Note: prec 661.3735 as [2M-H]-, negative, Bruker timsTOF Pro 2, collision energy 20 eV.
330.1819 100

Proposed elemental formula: C18H25N3O3. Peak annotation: 330.1819 C18H24N3O3-. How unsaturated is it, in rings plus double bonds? 8.
